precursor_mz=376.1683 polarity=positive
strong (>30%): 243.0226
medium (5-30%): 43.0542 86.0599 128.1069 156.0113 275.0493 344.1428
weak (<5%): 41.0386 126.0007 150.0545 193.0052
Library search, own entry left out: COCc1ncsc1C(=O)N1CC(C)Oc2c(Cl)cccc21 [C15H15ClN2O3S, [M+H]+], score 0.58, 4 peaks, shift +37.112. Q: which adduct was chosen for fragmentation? [M+H]+. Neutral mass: 375.1617. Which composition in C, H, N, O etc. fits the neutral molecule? C19H25N3O3S. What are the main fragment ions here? 344.1428 C18H22N3O2S+, 243.0226 C12H7N2O2S+, 156.0113 C6H6NO2S+. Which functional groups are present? amide, methoxy, benzene ring, thiazole. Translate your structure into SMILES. CCCN(CCC)C(=O)c1ccc(NC(=O)c2scnc2COC)cc1. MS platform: Orbitrap ID-X. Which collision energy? NCE 30%.
